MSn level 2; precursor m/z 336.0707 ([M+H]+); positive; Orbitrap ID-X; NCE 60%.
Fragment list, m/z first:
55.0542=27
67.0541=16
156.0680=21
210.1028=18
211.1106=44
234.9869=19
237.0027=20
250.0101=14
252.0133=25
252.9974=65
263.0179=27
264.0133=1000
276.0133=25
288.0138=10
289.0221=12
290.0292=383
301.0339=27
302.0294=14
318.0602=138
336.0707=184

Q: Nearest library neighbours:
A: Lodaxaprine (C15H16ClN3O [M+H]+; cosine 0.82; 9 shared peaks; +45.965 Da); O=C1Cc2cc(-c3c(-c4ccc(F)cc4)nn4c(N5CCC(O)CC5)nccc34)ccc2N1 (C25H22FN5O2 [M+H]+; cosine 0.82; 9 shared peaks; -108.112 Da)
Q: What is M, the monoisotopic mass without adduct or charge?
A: 335.0633
Q: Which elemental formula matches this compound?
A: C15H18BrN3O
Q: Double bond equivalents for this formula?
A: 8
Q: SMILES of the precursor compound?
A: Cc1nc2nc(N3CCC(O)CC3)ccc2c(C)c1Br
